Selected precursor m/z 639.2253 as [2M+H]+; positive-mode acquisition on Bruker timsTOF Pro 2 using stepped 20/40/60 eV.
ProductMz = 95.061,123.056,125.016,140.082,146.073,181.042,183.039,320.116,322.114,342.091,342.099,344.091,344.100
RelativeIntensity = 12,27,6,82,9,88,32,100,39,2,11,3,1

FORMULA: C16H18ClN3O2
SMILES: Cc1cc(CC(=O)NC2CCCOc3cc(Cl)ccc32)n[nH]1
NAME: N-(8-chloro-2,3,4,5-tetrahydro-1-benzoxepin-5-yl)-2-(5-methyl-1H-pyrazol-3-yl)acetamide
